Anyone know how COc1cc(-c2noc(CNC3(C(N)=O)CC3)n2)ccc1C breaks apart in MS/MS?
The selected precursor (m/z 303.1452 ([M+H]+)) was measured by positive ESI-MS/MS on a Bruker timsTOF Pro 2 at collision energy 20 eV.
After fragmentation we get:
strong (>30%): 113.0713 258.1243 286.1193 303.1453
medium (5-30%): 68.0498 85.0761 163.0874 175.0867 191.0824 230.1293
weak (<5%): 96.0447 201.1025 215.1053 227.1058 243.1009
